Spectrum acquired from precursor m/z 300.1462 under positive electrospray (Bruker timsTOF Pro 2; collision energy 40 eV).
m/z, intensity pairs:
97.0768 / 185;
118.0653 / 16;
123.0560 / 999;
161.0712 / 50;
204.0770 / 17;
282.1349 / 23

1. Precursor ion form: [M+H]+
2. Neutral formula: C15H17N5O2
3. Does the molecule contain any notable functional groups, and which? amide, urea, benzene ring, pyrazole
4. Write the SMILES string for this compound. Cc1nn(C)cc1C(=O)Nc1cccc(N2CCNC2=O)c1
